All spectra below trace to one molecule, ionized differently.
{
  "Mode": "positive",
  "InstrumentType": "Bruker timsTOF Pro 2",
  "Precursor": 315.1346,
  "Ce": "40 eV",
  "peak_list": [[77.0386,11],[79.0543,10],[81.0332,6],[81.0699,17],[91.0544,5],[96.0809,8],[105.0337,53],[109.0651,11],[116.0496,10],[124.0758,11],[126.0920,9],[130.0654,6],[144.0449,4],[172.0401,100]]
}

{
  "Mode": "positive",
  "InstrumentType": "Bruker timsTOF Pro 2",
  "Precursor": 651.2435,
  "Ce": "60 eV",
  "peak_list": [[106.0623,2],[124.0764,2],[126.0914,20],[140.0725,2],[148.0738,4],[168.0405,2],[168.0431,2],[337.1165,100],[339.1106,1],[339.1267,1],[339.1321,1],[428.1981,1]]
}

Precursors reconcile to 314.1273 from 315.1346 as [M+H]+, 314.1271 from 651.2435 as [2M+Na]+.
Chemical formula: C17H18N2O4. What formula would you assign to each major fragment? from the [2M+Na]+ precursor, 337.1165 C17H18N2NaO4+, 148.0738 C7H11NNaO+, 126.0914 C7H12NO+. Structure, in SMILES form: O=C(O)CC1CCCN(C(=O)c2cc(-c3ccccc3)on2)C1.
